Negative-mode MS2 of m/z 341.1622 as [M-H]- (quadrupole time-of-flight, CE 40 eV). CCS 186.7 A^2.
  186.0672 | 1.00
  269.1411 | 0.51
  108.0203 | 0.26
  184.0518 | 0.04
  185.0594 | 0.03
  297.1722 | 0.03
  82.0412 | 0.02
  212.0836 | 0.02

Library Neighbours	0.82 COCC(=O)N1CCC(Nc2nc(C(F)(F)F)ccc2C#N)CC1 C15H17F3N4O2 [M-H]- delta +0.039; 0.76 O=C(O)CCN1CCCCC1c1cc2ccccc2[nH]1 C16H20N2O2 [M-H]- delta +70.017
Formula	C18H22N4O3
Fragments	297.1722 C17H21N4O-, 269.1411 C15H17N4O-, 186.0672 C10H8N3O-, 184.0518 C10H6N3O-, 108.0203 C4H2N3O-
Neutral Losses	CO2 (carbon dioxide) to 297.1722
Groups	carboxylic acid; amide; tertiary amine; benzene ring; piperidine; pyrazole
Smiles	CCN1CCC(n2nccc2NC(=O)c2cccc(C(=O)O)c2)CC1
